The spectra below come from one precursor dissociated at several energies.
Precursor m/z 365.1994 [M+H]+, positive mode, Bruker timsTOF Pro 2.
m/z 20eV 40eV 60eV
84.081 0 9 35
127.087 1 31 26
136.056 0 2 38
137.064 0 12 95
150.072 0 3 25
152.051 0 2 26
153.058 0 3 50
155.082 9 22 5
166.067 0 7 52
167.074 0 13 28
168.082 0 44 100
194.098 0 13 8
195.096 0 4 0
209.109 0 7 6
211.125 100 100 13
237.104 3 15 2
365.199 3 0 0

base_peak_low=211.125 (C11H16FN2O+); base_peak_high=168.082 (C9H11FNO+)
Neutral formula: C18H25FN4O3. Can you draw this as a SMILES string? COc1cc(N2CCN(C(=O)NC3C(=O)NCCC3C)CC2)ccc1F.
